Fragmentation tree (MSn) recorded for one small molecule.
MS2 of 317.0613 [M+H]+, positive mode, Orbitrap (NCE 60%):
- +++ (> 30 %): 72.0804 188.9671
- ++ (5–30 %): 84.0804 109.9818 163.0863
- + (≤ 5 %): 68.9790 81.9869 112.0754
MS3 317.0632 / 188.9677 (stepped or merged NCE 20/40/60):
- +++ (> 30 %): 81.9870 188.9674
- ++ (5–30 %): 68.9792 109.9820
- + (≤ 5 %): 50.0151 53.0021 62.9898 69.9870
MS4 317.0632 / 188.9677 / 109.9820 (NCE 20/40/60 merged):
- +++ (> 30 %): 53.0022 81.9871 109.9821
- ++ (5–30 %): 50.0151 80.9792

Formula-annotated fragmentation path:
C12H17N2O4S2+, minus C6H12N2O gives C6H5O3S2+, minus CH3O2S gives C5H2OS+
1. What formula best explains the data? C12H16N2O4S2
2. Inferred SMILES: c1c(C(=O)NCC(=O)N2CCCC2)csc1S(C)(=O)=O
